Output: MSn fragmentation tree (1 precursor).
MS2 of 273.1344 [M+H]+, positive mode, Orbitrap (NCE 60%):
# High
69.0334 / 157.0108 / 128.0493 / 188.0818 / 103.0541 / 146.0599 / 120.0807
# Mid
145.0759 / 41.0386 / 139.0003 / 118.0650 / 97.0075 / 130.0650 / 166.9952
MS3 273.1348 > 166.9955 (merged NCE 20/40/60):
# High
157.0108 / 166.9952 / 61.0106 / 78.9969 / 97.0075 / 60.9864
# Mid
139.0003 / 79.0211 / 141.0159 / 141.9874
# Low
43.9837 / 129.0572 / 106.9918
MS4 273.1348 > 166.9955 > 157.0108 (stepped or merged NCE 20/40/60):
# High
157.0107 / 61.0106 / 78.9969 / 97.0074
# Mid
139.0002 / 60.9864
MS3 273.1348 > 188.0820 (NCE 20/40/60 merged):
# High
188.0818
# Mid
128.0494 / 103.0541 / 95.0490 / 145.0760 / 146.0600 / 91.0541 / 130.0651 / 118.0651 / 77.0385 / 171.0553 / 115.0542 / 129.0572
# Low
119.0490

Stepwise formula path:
C14H17N4O2+ -(C4H7NO)-> C10H10N3O+
formula: C14H16N4O2
smiles: O=C(NC(Cc1ccccc1)c1n[nH]c(=O)[nH]1)C1CC1
